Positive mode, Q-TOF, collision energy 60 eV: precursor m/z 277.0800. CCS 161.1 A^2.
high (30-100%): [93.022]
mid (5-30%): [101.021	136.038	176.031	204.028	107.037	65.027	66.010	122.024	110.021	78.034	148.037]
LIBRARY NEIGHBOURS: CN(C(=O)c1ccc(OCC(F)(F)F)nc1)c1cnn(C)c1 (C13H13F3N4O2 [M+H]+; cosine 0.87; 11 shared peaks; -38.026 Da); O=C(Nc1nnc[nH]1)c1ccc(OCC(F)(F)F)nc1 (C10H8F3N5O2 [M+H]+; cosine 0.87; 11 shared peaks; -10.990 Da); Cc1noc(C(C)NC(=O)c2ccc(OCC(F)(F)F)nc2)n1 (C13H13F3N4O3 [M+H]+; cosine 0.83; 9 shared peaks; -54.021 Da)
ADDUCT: [M+H]+
FORMULA: C11H11F3N2O3
SMILES: O=C(c1ccc(OCC(F)(F)F)nc1)N1CC(O)C1
